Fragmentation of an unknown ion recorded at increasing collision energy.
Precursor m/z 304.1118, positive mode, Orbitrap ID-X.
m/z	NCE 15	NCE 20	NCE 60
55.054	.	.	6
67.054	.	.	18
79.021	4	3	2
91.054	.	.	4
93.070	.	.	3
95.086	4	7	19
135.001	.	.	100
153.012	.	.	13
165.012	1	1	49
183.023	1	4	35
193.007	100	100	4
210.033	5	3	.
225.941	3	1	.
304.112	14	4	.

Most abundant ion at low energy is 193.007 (C8H5N2O2S+); at high energy it is 135.001 (C6H3N2S+).
Precursor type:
[M+H-H2O]+
Write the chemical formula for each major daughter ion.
193.007 C8H5N2O2S+; 165.012 C7H5N2OS+; 153.012 C6H5N2OS+; 135.001 C6H3N2S+; 95.086 C7H11+; 67.054 C5H7+
State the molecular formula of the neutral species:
C15H19N3O3S
What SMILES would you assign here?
O=C(Cn1cnc2sccc2c1=O)NCC1(O)CCCCC1
